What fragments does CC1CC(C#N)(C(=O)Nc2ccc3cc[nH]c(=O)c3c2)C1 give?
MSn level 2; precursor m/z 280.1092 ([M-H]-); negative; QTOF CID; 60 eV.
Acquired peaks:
<pre>
114.0342,15 <C8H4N->
142.0297,15 <C9H4NO->
157.0396,10 <C9H5N2O->
185.0361,100 <C10H5N2O2->
</pre>
Ion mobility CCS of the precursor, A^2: 171.3
